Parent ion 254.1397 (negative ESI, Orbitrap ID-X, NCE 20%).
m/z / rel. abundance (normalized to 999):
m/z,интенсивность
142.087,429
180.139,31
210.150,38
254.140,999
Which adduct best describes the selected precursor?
[M-H]-
Formulas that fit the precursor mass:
C13H21NO4 (-0.3 ppm), C11H23F2NOS (+0.5 ppm), C8H22ClN5O2 (+3.0 ppm), C7H22N5O3P (+3.7 ppm), C10H22FNO5 (-4.8 ppm)
What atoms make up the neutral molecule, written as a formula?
C13H21NO4
Structure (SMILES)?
O=C(O)CC1CCN(C(=O)CC2CCCO2)CC1
Any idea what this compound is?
2-{1-[2-(oxolan-2-yl)acetyl]piperidin-4-yl}acetic acid
